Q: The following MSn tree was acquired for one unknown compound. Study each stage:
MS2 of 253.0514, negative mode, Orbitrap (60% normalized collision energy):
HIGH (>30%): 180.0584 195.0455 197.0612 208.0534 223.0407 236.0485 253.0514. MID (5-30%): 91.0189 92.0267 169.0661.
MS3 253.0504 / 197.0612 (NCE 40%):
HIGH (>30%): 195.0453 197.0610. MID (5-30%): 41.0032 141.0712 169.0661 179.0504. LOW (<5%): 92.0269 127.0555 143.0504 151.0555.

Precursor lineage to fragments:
C15H9O4-, minus C2O2 gives C13H9O2-
ADDUCT	[M-H]-
FORMULA	C15H10O4
NP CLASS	Shikimates and Phenylpropanoids / Flavonoids / Flavonols
SMILES	O=c1c(O)c(-c2ccccc2)oc2cc(O)ccc12
NAME	3,7-dihydroxyflavone
REPORTED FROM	Zuccagnia punctata
